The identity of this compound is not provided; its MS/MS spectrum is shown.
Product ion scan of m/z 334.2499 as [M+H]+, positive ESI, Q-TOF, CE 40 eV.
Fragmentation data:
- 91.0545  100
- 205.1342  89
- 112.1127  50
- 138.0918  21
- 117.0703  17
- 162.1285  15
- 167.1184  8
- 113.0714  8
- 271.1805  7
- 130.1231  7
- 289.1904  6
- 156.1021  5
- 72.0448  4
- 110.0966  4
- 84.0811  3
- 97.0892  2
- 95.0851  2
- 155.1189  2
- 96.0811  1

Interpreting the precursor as [M+H]+ gives M = 334.2499 - 1.0073, i.e. 333.2426 Da.
A 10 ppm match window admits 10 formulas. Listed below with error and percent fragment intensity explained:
C17H36NO3P -2.0 ppm, 47%
C19H31N3O2 +3.0 ppm, 98%
C14H32ClN7 +5.6 ppm, 47%
C24H31N -9.1 ppm, 55%
A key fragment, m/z 205.1342, matches C12H17N2O+ derived from C19H31N3O2 and has no counterpart in C24H31N.
Taking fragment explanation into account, C19H31N3O2 ranks highest (+3.0 ppm; RDBE 6).
Here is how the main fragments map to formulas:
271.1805 C17H23N2O+, loss of C2H9NO
205.1342 C12H17N2O+, loss of C7H15NO
167.1184 C9H15N2O+, loss of C10H17NO
162.1285 C11H16N+, loss of C8H16N2O2
138.0918 C8H12NO+, loss of C11H20N2O
117.0703 C9H9+, loss of C10H23N3O2
113.0714 C5H9N2O+, loss of C14H23NO
112.1127 C7H14N+, loss of C12H18N2O2
91.0545 C7H7+, loss of C12H25N3O2; benzyl/tropylium
Structural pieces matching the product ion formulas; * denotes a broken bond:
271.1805 *C(CNC(=O)N1CCCC1C(*)(C)C)Cc1ccccc1
205.1342 *C(=O)NCC(Cc1ccccc1)N(C)C
167.1184 *CNC(=O)N1CCCC1C(*)(C)C
162.1285 *CC(Cc1ccccc1)N(C)C
It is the C19H31N3O2 compound drawn as CN(C)C(CNC(=O)N1CCCC1C(C)(C)O)Cc1ccccc1.
Stereo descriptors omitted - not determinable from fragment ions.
